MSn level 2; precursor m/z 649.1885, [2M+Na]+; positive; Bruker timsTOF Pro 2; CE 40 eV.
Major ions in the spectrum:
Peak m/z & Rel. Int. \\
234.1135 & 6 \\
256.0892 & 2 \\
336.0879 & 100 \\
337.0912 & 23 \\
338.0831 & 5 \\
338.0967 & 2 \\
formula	C14H19NO5S
fragments	336.0879 C14H19NNaO5S+
smiles	CC(C)N(CCS(C)(=O)=O)C(=O)c1ccc(C(=O)O)cc1
